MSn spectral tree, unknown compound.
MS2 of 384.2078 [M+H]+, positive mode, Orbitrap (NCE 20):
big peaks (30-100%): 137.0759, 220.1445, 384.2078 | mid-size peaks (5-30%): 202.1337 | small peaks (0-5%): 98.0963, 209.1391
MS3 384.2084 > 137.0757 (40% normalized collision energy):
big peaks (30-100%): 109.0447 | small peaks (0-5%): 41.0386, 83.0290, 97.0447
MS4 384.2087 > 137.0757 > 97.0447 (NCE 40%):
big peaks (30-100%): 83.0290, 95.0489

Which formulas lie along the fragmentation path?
C22H27FN3O2+ -(C13H17N3O2)-> C9H10F+ -(C3H4)-> C6H6F+
Molecular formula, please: C22H26FN3O2. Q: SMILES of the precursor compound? CC(C)(C(=O)N1CCC(CNC(=O)c2ccccn2)CC1)c1ccc(F)cc1.
